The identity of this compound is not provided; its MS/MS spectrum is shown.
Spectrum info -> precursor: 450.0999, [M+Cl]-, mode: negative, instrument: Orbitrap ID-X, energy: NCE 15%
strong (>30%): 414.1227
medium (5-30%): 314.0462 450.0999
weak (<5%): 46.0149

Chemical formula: C21H22ClN3O4
Connectivity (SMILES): CC(Oc1ccccc1Cl)C(=O)Nc1ccc2onc(CN3CCOCC3)c2c1
